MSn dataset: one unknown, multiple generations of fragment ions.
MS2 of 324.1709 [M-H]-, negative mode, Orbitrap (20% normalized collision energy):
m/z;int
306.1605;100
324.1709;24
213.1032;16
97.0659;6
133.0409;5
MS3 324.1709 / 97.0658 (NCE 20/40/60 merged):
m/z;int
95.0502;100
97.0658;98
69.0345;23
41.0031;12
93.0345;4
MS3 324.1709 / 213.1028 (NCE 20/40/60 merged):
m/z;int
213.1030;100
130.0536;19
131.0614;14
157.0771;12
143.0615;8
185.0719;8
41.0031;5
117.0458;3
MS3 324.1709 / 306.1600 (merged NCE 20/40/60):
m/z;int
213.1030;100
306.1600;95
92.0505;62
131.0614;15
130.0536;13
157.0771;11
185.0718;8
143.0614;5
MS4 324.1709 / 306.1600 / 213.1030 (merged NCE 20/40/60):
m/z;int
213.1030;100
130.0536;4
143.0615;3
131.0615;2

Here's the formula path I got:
C19H22N3O2-, minus C13H13N3O gives C6H9O-
C19H22N3O2-, minus C6H9NO gives C13H13N2O-
C19H22N3O2-, minus H2O gives C19H20N3O-, minus C6H7N gives C13H13N2O-
Q: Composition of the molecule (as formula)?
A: C19H23N3O2
Q: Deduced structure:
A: Nc1ccccc1NC(=O)CCCCCC(=O)Nc1ccccc1
